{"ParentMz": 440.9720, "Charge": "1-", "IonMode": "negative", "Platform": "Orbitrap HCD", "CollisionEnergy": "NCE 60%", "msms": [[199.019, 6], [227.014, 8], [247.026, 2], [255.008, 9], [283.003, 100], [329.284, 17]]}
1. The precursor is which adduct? [M-H]-
2. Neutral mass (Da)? 441.9793
3. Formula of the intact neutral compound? C17H12Cl2N2O6S
4. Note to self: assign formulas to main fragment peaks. 283.003 C10H7N2O6S-, 255.008 C9H7N2O5S-
5. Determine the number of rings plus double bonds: 12
6. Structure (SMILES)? c1(Cl)ccc(C(=O)c2oc3cc(OS(C)(=O)=O)ccc3c2NC(N)=O)c(Cl)c1
7. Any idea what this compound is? Lirimilast
